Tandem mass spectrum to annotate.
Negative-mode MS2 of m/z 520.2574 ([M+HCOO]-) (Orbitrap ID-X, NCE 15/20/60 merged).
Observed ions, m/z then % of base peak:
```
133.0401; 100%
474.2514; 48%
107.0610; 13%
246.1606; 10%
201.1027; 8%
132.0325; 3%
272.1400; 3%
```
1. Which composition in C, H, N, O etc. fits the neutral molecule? C27H33N5O3
2. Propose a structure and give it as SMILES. O=C(CN1CCCCCC1)Nc1cccc(NC(=O)C2CCN(c3nc4ccccc4o3)CC2)c1
